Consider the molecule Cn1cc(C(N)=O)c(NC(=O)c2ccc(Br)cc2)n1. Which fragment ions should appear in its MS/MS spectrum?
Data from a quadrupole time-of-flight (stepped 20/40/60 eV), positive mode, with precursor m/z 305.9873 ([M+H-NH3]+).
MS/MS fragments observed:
0-5%: m/z 75.023 / 76.031 / 94.029
5-30%: m/z 154.949 / 182.946
30-100%: m/z 150.030 / 305.987
